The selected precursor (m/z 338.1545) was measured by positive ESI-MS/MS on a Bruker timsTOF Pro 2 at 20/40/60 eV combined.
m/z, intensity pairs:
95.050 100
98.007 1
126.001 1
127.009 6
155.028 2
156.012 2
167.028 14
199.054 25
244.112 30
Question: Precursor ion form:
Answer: [M+H]+
Question: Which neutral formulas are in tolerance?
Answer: C13H21F6NO2 (-1.3 ppm), C24H19NO (+1.7 ppm), C16H20F5NO (+2.1 ppm), C16H23N3O3S (+3.6 ppm); 45 CHNOPSFCl formulas within 10 ppm
Question: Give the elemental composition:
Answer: C16H23N3O3S
Question: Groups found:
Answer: amide; methoxy; tertiary amine; furan; thiazole
Question: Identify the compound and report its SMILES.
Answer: N(CCN(C)C)(Cc1ccc(C)o1)C(=O)c1csc(COC)n1
